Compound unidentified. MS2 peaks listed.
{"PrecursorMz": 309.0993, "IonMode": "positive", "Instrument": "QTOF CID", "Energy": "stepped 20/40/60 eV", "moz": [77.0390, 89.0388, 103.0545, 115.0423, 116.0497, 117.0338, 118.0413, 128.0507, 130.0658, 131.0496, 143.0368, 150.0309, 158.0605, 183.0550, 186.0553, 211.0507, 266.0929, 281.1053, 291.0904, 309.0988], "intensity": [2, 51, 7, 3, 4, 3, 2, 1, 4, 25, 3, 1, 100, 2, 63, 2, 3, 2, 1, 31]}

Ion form [M+H]+; neutral M computed as 309.0993 - 1.0073 = 308.0920.
Even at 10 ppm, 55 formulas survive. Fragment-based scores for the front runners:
C16H12N4O3 +3.5 ppm, 99%
C11H13ClN8O +6.3 ppm, 99%
C10H13N8O2P +6.9 ppm, 99%
Candidate C16H12N4O3 preferred (+3.5 ppm, RDBE 13); candidates such as C11H13ClN8O achieve the same coverage only with more heteroatom kinds.
Annotated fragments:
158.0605 C10H8NO+, loss of C6H5N3O2
130.0658 C9H8N+, loss of C7H5N3O3
116.0497 C8H6N+, loss of C8H7N3O3
Confirmed: Cc1ocnc1-c1noc(-c2cc3ccccc3c(=O)n2C)n1 (C16H12N4O3).
